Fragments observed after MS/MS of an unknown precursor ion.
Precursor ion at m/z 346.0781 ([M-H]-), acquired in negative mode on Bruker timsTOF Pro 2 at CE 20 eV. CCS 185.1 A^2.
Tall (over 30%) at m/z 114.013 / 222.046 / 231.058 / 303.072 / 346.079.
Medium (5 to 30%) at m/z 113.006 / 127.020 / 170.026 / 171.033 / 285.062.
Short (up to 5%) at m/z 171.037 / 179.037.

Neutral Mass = 347.0852
Precursor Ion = C15H13FN5O2S-
Fragments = 303.072 C14H12FN4OS-, 222.046 C8H8N5OS-, 114.013 C3H4N3S-
Formula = C15H14FN5O2S
Rdbe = 11
Smiles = c1(F)cccc(-c2cnc(CSc3nnc(C)n3CC(N)=O)o2)c1
Name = 2-[3-({[5-(3-fluorophenyl)-1,3-oxazol-2-yl]methyl}sulfanyl)-5-methyl-4H-1,2,4-triazol-4-yl]acetamide
